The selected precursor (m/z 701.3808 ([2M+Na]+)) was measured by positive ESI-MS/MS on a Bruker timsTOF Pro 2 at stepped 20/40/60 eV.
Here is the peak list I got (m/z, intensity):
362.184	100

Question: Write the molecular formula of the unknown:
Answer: C20H25N3O2
Question: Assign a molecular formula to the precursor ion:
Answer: C40H50N6NaO4+
Question: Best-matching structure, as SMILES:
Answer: N1(C(=O)Cc2ccc3c(c2)CCO3)CCCC1Cn1nc(C)cc1C
